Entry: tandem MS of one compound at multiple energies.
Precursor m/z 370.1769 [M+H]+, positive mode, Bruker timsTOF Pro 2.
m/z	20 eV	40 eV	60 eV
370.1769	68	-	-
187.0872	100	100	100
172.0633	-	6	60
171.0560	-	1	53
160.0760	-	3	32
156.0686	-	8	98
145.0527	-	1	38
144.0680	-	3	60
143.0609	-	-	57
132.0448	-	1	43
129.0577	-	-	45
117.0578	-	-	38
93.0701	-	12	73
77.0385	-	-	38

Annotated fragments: 187.0872 C11H11N2O+, 172.0633 C10H8N2O+, 171.0560 C10H7N2O+, 160.0760 C10H10NO+, 156.0686 C10H8N2+, 145.0527 C9H7NO+, 144.0680 C9H8N2+, 143.0609 C9H7N2+. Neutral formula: C20H23N3O4. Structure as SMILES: COc1ccc(-n2ccc(CNC(=O)C34CCC(C(=O)O)(CC3)C4)n2)cc1.
